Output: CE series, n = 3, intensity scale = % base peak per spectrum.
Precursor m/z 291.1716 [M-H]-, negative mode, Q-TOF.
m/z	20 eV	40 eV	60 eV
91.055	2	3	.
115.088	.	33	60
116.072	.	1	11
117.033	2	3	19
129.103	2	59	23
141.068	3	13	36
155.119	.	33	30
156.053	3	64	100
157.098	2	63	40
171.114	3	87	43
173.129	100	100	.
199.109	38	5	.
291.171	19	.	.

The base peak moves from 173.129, C8H17N2O2-, at the lowest energy to 156.053, C6H8N2O3-, at the highest.
Main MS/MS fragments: 199.109 C9H15N2O3-; 173.129 C8H17N2O2-; 171.114 C8H15N2O2-; 157.098 C7H13N2O2-; 156.053 C6H8N2O3-; 155.119 C8H15N2O-; 141.068 C6H9N2O2-; 129.103 C6H13N2O-
Neutral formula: C16H24N2O3
Any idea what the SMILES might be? c1ccccc1CC(=O)NC(C(=O)NCC(C)O)C(C)C
